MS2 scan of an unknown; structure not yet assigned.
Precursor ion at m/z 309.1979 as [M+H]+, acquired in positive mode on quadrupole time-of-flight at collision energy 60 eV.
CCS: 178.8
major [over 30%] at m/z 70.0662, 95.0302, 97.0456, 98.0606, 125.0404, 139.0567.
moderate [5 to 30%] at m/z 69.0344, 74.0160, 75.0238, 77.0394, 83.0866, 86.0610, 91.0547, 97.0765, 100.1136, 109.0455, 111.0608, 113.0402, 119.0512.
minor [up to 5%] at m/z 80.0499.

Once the [M+H]+ adduct is accounted for, M = 309.1979 - 1.0073 = 308.1906 Da.
The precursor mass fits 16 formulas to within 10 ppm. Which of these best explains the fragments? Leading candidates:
C17H25FN2O2 +2.0 ppm, 89%
C17H28N2OS -5.2 ppm, 48%
C20H24N2O +5.7 ppm, 60%
Only C17H25FN2O2 explains m/z 95.0302, assigning it to C6H4F+; C20H24N2O does not.
Most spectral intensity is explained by C17H25FN2O2; it sits at +2.0 ppm with RDBE 6.
Taking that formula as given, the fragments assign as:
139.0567 C8H8FO+, loss of C9H18N2O
125.0404 C7H6FO+, loss of C10H20N2O
98.0606 C5H8NO+, loss of C12H18FNO
97.0456 C6H6F+, loss of C11H20N2O2
95.0302 C6H4F+, loss of C11H22N2O2
86.0610 C4H8NO+, loss of C13H18FNO
70.0662 C4H8N+, loss of C13H18FNO2; pyrrolinium (proline/pyrrolidine immonium)
Substructures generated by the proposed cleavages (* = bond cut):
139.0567 *C(*)COc1ccccc1F
125.0404 *COc1ccccc1F
98.0606 *C(=O)C1CCNC1
97.0456 *c1ccccc1F
The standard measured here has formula C17H25FN2O2 and structure CC(C)(C)C(COc1ccccc1F)NC(=O)C1CCNC1.
